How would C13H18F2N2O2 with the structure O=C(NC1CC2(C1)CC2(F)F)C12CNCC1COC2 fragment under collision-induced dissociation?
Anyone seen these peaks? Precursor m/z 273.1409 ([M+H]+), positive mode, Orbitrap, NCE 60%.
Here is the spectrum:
MAJOR (over 30%): [111.0440 83.0490 82.0650 67.0541 55.0542 [C4H7+] 44.0495 [C2H6N+]]
MODERATE (5 to 30%): [157.0110 112.0756 110.0600 109.0284 97.0447 94.0651]
